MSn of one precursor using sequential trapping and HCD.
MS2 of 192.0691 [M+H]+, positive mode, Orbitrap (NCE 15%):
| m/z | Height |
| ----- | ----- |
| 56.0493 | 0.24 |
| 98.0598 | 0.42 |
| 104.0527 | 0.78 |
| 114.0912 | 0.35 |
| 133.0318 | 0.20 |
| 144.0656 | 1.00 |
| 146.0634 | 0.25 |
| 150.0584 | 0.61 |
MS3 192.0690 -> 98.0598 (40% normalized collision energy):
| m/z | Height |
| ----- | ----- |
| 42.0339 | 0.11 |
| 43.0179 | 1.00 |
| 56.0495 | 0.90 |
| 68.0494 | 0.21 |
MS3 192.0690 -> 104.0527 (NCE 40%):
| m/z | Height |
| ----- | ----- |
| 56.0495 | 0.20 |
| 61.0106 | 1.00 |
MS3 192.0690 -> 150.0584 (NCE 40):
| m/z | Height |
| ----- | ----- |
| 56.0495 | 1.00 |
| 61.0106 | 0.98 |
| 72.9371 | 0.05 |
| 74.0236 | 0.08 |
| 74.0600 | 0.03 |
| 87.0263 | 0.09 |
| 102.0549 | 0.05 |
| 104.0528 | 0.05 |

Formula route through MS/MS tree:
C7H14NO3S+ -(C2H6O2S)-> C5H8NO+
C7H14NO3S+ -(C3H4O3)-> C4H10NS+
C7H14NO3S+ -(C2H2O)-> C5H12NO2S+
Which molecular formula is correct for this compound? C7H13NO3S. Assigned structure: CSCCC(NC(C)=O)C(=O)O. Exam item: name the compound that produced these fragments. N-Acetyl-L-methionine.
